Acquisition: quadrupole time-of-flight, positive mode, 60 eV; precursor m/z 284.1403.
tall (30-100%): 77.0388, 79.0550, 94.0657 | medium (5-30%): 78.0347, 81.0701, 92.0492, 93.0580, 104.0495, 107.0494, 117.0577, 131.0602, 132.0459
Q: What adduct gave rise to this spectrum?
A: [M+H-H2O]+
Q: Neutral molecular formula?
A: C16H19N3O3
Q: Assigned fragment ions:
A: 132.0459 C8H6NO+; 131.0602 C8H7N2+; 104.0495 C7H6N+; 94.0657 C6H8N+; 93.0580 C6H7N+; 81.0701 C6H9+; 79.0550 C6H7+; 77.0388 C6H5+
Q: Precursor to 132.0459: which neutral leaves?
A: C8H12N2O
Q: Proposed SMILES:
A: O=C(Cc1noc(CC2(O)CCCC2)n1)Nc1ccccc1
